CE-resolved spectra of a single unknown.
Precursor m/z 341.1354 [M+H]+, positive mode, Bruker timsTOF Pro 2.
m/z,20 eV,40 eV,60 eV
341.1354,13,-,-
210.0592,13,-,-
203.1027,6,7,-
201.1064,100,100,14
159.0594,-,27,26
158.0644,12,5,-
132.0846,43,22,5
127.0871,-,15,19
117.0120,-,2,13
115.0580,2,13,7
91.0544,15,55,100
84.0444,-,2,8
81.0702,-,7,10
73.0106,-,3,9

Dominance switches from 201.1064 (C9H17N2OS+) to 91.0544 (C7H7+) across the collision energy range.
1. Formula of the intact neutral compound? C16H24N2O2S2
2. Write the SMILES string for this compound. c1(CS(=O)CCNC(=O)N2CC(C)SC(C)C2)ccccc1
